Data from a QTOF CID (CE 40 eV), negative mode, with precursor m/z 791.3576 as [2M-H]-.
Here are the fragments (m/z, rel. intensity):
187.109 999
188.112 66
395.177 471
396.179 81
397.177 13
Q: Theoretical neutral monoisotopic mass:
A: 396.1831
Q: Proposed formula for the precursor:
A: C36H55N8O8S2-
Q: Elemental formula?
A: C18H28N4O4S
Q: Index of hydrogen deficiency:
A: 7
Q: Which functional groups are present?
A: carboxylic acid, tertiary amine, urea, morpholine, thiazole
Q: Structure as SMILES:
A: CN(CC(=O)O)CC1CN(C(=O)Nc2ncc(C3CCCCC3)s2)CCO1
